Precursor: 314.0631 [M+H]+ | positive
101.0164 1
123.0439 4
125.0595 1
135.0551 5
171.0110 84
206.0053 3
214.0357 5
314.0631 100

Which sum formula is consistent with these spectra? C12H15N3O3S2. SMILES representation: COc1ccc(S(=O)(=O)Nc2nnc(C(C)C)s2)cc1. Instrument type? Orbitrap ID-X. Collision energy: NCE 20%.
